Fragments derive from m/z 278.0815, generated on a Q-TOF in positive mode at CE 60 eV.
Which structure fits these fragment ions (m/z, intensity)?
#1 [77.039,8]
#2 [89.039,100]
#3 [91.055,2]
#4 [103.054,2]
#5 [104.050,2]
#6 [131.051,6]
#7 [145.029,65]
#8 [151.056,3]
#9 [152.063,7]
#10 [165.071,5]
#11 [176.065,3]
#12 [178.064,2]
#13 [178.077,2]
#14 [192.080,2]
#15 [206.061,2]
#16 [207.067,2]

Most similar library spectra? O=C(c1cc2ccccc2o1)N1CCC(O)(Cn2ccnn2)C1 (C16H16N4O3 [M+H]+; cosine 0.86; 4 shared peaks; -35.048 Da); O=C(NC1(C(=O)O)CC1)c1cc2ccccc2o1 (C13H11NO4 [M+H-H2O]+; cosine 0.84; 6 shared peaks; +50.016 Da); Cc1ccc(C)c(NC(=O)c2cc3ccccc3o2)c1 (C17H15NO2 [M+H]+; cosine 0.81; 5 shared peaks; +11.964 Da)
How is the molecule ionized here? [M+H-CH3OH]+
If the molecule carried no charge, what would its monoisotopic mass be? 309.1001
Which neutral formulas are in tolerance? C18H15NO4 (+1.1 ppm), C13H15F4NO3 (+5.3 ppm), C8H17Cl2N9 (+6.6 ppm), C16H14F3NO2 (+9.0 ppm), C13H21F2NOS2 (-9.1 ppm); 48 CHNOPSFCl formulas within 10 ppm
What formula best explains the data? C18H15NO4
Rings/DBs: 12
Output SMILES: COC(=O)c1ccc(C)c(NC(=O)c2cc3ccccc3o2)c1
